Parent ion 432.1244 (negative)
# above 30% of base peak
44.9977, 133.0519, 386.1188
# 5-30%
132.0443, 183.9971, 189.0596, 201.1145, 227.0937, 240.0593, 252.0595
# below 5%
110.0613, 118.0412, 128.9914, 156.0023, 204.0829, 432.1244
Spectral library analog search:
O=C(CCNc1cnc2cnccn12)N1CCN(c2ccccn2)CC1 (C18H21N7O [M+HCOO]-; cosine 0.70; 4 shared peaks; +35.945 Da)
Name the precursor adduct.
[M+HCOO]-
Which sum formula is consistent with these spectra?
C19H19ClFN5O
Common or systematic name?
N-[(3-CHLORO-4-FLUOROPHENYL)METHYL]-1-{[1,2,4]TRIAZOLO[4,3-A]PYRIDIN-3-YL}PIPERIDINE-4-CARBOXAMIDE
Write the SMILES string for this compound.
O=C(NCc1ccc(F)c(Cl)c1)C1CCN(c2nnc3ccccn23)CC1
MS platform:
Orbitrap ID-X, MSn scans merged into one pseudo-MS2
Which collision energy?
stepped or merged NCE 15/20/40/60
